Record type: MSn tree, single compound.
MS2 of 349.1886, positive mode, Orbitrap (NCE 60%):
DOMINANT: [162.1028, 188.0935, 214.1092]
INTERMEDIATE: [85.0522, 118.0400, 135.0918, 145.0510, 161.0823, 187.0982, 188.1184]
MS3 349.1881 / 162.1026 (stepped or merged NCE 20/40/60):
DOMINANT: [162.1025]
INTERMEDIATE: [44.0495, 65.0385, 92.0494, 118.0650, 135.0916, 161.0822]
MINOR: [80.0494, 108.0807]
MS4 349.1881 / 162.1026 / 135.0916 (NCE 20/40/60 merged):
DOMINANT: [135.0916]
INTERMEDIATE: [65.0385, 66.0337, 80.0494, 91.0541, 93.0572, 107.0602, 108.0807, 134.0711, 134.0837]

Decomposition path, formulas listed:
C18H21N8+, minus C9H9N5 gives C9H12N3+, minus CHN gives C8H11N2+
Adduct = [M+H]+
Formula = C18H20N8
Smiles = c1cn(-c2cc(N3CCN(c4cc(C5CC5)ncn4)CC3)ncn2)cn1
